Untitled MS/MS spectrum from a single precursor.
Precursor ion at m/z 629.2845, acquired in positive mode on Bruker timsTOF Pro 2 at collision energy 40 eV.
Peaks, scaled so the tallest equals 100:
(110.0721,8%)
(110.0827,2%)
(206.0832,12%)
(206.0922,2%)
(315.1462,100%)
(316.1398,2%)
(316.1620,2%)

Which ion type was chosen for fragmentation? [2M+H]+. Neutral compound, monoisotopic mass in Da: 314.1379. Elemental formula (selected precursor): C32H37N8O6+. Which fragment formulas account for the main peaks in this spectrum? 315.1462 C16H19N4O3+; 110.0721 C5H8N3+. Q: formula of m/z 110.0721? C5H8N3+. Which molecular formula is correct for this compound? C16H18N4O3. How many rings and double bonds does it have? 10. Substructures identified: amide, lactam, phenol, benzene ring, pyrazole. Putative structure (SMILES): Cn1cc(N2CC(C(=O)Nc3cccc(O)c3)CCC2=O)cn1.
